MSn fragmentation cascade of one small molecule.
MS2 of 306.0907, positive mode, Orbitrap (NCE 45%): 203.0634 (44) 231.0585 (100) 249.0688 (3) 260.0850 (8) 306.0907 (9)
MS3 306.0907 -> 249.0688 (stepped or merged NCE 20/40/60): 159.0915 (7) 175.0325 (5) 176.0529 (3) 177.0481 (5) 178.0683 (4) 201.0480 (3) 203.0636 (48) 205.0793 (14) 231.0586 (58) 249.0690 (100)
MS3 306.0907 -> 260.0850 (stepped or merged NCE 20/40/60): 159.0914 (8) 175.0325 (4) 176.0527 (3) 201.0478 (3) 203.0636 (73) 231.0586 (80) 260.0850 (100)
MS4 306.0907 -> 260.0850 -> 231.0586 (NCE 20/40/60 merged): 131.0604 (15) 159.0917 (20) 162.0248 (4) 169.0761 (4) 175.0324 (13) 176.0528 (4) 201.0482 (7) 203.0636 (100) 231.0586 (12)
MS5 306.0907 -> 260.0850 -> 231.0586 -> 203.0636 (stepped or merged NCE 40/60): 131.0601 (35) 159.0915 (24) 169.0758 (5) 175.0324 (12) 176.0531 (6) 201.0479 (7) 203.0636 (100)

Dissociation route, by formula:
C14H16N3O3S+ -(C2H3NO)-> C12H13N2O2S+
C14H16N3O3S+ -(CH2O2)-> C13H14N3OS+ -(CH3N)-> C12H11N2OS+ -(CO)-> C11H11N2S+
1. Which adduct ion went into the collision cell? [M+H]+
2. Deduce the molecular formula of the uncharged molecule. C14H15N3O3S
3. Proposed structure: Nc1c(C(=O)NCC(=O)O)sc2nc3c(cc12)CCCC3
